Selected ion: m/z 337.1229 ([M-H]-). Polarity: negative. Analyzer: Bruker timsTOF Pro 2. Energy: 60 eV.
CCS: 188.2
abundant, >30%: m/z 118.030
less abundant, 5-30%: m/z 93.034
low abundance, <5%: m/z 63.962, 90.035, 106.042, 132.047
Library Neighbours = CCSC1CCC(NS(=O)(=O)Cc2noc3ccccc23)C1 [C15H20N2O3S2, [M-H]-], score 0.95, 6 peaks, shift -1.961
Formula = C16H22N2O4S
Fragments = 118.030 C7H4NO-, 63.962 O2S-
Groups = sulfonamide, benzene ring
Smiles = CC1(C)CC(NS(=O)(=O)Cc2noc3ccccc23)C(C)(C)O1
